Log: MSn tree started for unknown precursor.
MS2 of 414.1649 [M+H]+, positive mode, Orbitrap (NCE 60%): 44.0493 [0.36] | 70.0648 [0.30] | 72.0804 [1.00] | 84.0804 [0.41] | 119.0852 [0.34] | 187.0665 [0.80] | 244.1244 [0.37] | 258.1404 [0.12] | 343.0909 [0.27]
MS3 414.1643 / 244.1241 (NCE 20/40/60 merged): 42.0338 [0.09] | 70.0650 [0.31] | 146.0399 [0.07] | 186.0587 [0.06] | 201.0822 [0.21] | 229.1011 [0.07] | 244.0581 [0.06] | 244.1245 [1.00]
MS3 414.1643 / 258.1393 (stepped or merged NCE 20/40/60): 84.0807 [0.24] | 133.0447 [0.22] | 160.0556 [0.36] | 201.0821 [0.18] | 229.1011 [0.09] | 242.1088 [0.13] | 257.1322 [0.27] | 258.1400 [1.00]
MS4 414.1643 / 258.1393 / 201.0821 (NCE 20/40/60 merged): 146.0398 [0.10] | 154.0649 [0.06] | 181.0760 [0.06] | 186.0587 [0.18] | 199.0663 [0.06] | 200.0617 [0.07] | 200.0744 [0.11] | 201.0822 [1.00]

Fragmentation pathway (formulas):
C22H25FN3O2S+, minus C8H10O2S gives C14H15FN3+
C22H25FN3O2S+, minus C7H8O2S gives C15H17FN3+, minus C3H7N gives C12H10FN2+
Formula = C22H24FN3O2S
Smiles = CCN1CCN(c2c(S(=O)(=O)c3ccc(C)cc3)cnc3ccc(F)cc23)CC1
